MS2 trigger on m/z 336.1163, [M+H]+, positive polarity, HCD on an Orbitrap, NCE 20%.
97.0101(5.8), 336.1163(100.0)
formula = C19H17N3OS
fragments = 97.0101 C5H5S+
name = 4-METHYL-2-PHENYL-8-[(THIOPHEN-2-YL)METHYL]-5H,6H,7H,8H-PYRIDO[2,3-D]PYRIMIDIN-7-ONE
smiles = Cc1nc(-c2ccccc2)nc2c1CCC(=O)N2Cc1cccs1
